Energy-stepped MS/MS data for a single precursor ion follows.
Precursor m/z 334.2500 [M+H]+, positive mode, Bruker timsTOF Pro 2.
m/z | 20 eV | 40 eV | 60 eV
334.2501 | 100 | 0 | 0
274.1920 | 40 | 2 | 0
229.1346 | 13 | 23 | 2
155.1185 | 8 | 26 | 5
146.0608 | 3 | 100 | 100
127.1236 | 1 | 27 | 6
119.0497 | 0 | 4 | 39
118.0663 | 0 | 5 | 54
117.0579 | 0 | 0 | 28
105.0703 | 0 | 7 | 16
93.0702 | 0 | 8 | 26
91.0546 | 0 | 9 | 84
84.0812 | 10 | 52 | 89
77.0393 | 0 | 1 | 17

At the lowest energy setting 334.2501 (C19H32N3O2+) is the base peak; at the highest, 146.0608 (C9H8NO+) is.
1. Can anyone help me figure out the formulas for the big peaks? 274.1920 C16H24N3O+; 229.1346 C14H17N2O+; 155.1185 C8H15N2O+; 146.0608 C9H8NO+; 127.1236 C7H15N2+; 119.0497 C8H7O+; 118.0663 C8H8N+; 117.0579 C8H7N+
2. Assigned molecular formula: C19H31N3O2
3. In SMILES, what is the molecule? CC(C)OCc1ccccc1CNC(=O)N1CCCC(N(C)C)C1
